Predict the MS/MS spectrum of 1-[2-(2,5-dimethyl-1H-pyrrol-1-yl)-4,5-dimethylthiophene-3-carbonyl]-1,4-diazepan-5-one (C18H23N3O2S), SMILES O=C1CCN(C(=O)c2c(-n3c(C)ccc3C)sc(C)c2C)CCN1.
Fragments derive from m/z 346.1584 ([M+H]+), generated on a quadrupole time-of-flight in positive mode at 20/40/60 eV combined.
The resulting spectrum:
strong (>30%): 232.080 [C13H14NOS+]
medium (5-30%): 188.053 [C11H10NS+] 189.061 [C11H11NS+] 198.092 199.100 202.032 [C11H8NOS+] 204.085 [C12H14NS+] 216.048 [C12H10NOS+] 217.056 [C12H11NOS+] 234.077 346.159 [C18H24N3O2S+]
weak (<5%): 151.062 156.081 170.097 171.104 174.038 [C10H8NS+] 184.076 203.077 [C12H13NS+] 214.069 [C13H12NS+]
CCS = 172.7
